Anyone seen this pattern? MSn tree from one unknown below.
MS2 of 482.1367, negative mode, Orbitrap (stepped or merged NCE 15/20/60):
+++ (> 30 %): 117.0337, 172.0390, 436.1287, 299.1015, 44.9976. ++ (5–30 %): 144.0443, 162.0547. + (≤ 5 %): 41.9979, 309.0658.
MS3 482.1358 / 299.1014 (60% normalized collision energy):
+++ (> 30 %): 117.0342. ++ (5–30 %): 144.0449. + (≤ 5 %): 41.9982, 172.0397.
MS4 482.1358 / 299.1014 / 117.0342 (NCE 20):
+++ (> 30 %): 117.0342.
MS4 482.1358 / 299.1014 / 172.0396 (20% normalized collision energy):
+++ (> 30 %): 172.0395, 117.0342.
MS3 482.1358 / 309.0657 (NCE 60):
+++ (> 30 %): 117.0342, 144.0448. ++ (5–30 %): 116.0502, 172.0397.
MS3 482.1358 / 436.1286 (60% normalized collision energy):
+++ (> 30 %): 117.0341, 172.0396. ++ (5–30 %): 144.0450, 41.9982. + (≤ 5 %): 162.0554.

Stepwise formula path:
C24H21FN3O7-, minus CH2O2 gives C23H19FN3O5-
Q: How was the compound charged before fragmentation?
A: [M+HCOO]-
Q: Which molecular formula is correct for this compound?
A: C23H20FN3O5
Q: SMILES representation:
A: O=C(Cn1c(=O)n(-c2ccc(F)cc2)c(=O)c2oc3ccccc3c21)NCC1CCCO1
